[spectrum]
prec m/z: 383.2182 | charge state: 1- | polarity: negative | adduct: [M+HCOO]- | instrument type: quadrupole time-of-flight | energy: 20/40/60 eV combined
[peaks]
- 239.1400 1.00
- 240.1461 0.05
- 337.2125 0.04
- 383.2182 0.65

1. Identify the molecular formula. C18H30N2O4
2. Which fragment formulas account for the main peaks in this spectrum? 337.2125 C18H29N2O4-, 239.1400 C12H19N2O3-
3. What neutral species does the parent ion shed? CH2O2 (formic acid from the adduct) to 337.2125
4. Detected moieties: amide, alcohol, piperidine
5. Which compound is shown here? (2R,3S)-2-{1-[2-(1-hydroxycyclohexyl)acetyl]piperidin-4-yl}oxolane-3-carboxamide
6. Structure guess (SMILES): NC(=O)C1CCOC1C1CCN(C(=O)CC2(O)CCCCC2)CC1
